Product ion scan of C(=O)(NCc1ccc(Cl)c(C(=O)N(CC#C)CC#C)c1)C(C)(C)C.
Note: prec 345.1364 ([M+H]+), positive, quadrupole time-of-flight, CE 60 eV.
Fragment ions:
128.063[100]
125.016[70]
149.016[60]
114.047[47]
127.055[43]
115.054[39]
90.047[28]
180.081[24]
89.039[23]
153.011[22]
152.063[22]
153.066[21]
141.058[17]
118.041[15]
77.039[14]
123.000[13]
